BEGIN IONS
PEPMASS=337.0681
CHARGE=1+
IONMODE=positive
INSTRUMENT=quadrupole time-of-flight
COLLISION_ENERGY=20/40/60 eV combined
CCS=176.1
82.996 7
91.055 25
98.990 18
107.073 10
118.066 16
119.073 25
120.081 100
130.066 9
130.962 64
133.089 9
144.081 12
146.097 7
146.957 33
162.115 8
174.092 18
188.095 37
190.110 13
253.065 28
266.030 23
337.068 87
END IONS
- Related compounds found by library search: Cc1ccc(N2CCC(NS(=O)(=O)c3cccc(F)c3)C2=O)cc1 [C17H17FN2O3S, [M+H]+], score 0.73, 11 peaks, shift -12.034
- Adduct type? [M+H]+
- Formula: C15H16N2O3S2
- Which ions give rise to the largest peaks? 253.065 C11H13N2O3S+, 188.095 C11H12N2O+, 146.957 C4H3O2S2+, 130.962 C4H3OS2+, 120.081 C8H10N+
- Index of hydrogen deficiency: 9
- Predicted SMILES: c1ccsc1S(=O)(=O)NC1CCN(c2ccc(C)cc2)C1=O
